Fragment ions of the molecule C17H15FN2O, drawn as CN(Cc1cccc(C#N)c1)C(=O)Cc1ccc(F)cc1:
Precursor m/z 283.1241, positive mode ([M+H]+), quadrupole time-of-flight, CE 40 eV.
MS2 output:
```text
mz[116.0498] = 100 = C8H6N+
mz[89.0390] = 19 = C7H5+
mz[109.0449] = 12 = C7H6F+
```
Ion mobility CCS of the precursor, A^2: 170.7
